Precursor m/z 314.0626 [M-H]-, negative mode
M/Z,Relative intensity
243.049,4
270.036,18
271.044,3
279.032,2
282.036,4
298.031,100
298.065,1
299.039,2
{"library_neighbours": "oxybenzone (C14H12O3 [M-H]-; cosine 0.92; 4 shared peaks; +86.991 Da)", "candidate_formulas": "C10H8F3N7O2 (+2.3 ppm), C17H11F2NO3 (-2.6 ppm), C23H9NO (+4.6 ppm); 30 CHNOPSFCl formulas within 5 ppm", "formula": "C17H11F2NO3", "fragments": "298.031 C16H6F2NO3-; 282.036 C16H6F2NO2-; 271.044 C15H7F2NO2-; 270.036 C15H6F2NO2-", "rdbe": "12", "groups": "ketone, methoxy, benzene ring, pyridine, aryl fluoride", "name": "6,7-difluoro-3-(4-methoxybenzoyl)-1,4-dihydroquinolin-4-one", "smiles": "COc1ccc(C(=O)c2c[nH]c3cc(F)c(F)cc3c2=O)cc1", "instrument": "Orbitrap ID-X", "collision_energy": "NCE 60%"}
